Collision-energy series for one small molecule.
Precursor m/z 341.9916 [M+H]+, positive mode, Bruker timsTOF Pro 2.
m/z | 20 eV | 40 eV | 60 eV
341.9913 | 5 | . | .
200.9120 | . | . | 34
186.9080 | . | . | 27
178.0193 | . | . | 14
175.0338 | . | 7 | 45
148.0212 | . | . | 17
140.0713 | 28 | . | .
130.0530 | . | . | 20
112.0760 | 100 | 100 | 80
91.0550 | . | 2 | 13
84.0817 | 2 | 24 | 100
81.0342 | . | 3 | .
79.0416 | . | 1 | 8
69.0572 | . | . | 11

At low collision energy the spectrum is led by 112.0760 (C6H10NO+); at high energy, 84.0817 (C5H10N+) takes over.
Formula: C12H12BrN3O2S
Smiles: CNC(=O)C1(c2nc(-c3cc(Br)cs3)no2)CCC1
Name: 1-[3-(4-bromothiophen-2-yl)-1,2,4-oxadiazol-5-yl]-N-methylcyclobutane-1-carboxamide
